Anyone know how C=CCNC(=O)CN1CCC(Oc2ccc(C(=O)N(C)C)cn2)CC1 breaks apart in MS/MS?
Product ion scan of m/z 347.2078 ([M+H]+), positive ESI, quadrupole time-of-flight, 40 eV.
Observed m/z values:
strong (>30%): 96.081 [C6H10N+]
medium (5-30%): 70.065 [C4H8N+] 84.081 [C5H10N+] 124.076 [C7H10NO+] 127.087 [C6H11N2O+] 181.134 [C10H17N2O+]
weak (<5%): 98.096 [C6H12N+] 167.081 [C8H11N2O2+] 219.112 [C12H15N2O2+]
CCS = 199.9
